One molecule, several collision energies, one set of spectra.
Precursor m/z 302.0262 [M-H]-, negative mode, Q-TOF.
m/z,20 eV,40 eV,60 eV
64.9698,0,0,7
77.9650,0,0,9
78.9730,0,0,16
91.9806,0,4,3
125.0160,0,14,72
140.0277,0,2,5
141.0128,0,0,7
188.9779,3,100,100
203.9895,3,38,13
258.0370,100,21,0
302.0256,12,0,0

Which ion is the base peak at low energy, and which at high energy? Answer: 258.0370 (C11H13ClNO2S-) and 188.9779 (C7H6ClO2S-), respectively.
Composition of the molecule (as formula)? C12H14ClNO4S
Can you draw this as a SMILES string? Cc1c(Cl)cccc1S(=O)(=O)N1CCC(C(=O)O)C1
Can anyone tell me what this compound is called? 1-(3-chloro-2-methylbenzenesulfonyl)pyrrolidine-3-carboxylic acid
